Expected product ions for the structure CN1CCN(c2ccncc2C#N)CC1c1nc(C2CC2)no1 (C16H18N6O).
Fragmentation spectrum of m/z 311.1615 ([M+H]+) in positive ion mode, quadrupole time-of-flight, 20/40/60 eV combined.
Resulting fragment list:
82.066 13
118.053 8
120.056 9
132.057 13
146.072 8
158.072 14
201.114 41
311.163 100
CCS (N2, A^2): 174.1
